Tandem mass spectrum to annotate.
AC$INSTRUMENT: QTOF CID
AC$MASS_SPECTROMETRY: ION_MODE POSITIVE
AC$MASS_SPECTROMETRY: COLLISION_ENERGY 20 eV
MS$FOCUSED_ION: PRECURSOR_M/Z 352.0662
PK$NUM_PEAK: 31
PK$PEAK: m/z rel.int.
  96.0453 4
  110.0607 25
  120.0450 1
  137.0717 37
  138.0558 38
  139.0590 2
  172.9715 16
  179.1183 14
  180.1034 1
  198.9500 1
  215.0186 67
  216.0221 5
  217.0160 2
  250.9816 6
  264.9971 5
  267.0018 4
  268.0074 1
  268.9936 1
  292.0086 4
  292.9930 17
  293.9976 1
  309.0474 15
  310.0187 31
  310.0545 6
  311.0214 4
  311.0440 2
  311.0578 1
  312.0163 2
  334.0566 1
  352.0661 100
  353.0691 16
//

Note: [M+H]+ assumed; M = 352.0662 - 1.0073 = 351.0589 Da.
The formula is C15H18BrN3O2 (+2.0 ppm, RDBE 8).
Observed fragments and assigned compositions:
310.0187 C12H13BrN3O2+, loss of propene (C3H6)
215.0186 C8H12BrN2+, loss of C7H7NO2
138.0558 C7H8NO2+, loss of C8H11BrN2
137.0717 C7H9N2O+, loss of C8H10BrNO
110.0607 C6H8NO+, loss of C9H11BrN2O
Fragment-to-structure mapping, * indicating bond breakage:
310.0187 *N(C(=O)Cc1c(C)noc1C)c1ccc(Br)cn1
215.0186 *N(c1ccc(Br)cn1)C(C)C
138.0558 *C(=O)Cc1c(C)noc1C
110.0607 *Cc1c(C)noc1C
The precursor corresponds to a C15H18BrN3O2 species with structure Cc1noc(C)c1CC(=O)N(c1ccc(Br)cn1)C(C)C.
